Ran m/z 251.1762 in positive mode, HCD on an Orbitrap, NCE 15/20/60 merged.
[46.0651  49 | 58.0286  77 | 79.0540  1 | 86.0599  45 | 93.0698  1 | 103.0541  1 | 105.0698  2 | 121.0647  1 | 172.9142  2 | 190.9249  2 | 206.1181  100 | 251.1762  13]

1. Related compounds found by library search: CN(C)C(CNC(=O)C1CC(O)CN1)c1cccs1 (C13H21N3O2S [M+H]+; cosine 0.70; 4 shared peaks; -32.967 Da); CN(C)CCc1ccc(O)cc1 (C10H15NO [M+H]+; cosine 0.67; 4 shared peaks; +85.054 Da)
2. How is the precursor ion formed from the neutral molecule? [M+H]+
3. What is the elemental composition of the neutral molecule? C14H22N2O2
4. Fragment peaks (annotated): 206.1181 C12H16NO2+; 58.0286 C2H4NO+; 46.0651 C2H8N+
5. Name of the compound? rivastigmine
6. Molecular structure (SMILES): N(C)(C)C(C)c1cccc(OC(=O)N(C)CC)c1
